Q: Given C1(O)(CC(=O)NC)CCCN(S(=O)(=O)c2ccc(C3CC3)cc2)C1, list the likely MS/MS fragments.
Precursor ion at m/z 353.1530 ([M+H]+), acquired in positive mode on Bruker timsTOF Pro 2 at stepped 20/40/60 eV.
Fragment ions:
81.0706:4[C6H9+] 91.0549:28[C7H7+] 94.0658:2[C6H8N+] 96.0815:7[C6H10N+] 105.0706:2[C8H9+] 115.0548:52[C9H7+] 117.0703:24[C9H9+] 126.0918:13[C7H12NO+] 133.0656:3 138.0921:3[C8H12NO+] 145.0765:12 181.0323:24[C9H9O2S+] 276.1060:24[C15H18NO2S+] 278.1211:5[C15H20NO2S+] 335.1434:100[C17H23N2O3S+] 353.1537:9[C17H25N2O4S+]
Collision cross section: 182.6
